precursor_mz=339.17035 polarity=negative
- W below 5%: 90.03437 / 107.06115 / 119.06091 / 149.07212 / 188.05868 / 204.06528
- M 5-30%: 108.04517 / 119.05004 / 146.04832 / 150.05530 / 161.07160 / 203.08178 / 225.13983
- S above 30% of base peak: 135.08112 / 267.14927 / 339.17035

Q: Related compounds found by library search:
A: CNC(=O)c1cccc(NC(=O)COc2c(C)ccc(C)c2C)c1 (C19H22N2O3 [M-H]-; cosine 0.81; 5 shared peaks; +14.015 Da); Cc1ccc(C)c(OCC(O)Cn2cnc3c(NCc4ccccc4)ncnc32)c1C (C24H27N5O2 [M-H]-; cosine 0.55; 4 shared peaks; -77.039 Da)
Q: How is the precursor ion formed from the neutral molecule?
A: [M-H]-
Q: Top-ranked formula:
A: C20H24N2O3
Q: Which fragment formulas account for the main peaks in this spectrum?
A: 267.14927 C17H19N2O-; 203.08178 C11H11N2O2-; 161.07160 C9H9N2O-; 146.04832 C8H6N2O-; 135.08112 C9H11O-; 119.06091 C7H7N2-; 119.05004 C8H7O-
Q: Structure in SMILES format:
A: O=C(Nc1cccc(NC(C)=O)c1)C(C)Oc1ccc(C(C)C)cc1
Q: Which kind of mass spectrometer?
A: Orbitrap ID-X
Q: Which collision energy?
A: NCE 20/30/60 merged
